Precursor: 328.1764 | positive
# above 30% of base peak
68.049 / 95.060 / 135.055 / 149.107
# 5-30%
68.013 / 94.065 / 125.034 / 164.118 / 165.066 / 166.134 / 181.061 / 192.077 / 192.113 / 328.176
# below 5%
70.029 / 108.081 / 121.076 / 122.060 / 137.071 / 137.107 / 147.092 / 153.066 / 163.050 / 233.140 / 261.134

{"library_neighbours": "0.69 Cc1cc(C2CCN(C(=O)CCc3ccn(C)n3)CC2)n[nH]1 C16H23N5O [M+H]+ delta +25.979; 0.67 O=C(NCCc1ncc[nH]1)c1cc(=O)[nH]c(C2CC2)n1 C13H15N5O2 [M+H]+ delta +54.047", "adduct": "[M+H]+", "candidate_formulas": "C17H21N5O2 (-1.2 ppm), C14H27F2NO3S (+3.5 ppm), C10H26FN7S2 (+4.9 ppm); 15 CHNOPSFCl formulas within 5 ppm", "formula": "C17H21N5O2", "groups": "amide, pyrrolidine, pyrazole, pyrimidine", "smiles": "Cn1cc(CC2CCN(C(=O)c3cc(=O)[nH]c(C4CC4)n3)C2)cn1", "name": "2-cyclopropyl-6-{3-[(1-methyl-1H-pyrazol-4-yl)methyl]pyrrolidine-1-carbonyl}-3,4-dihydropyrimidin-4-one", "instrument": "Orbitrap ID-X", "collision_energy": "NCE 45"}
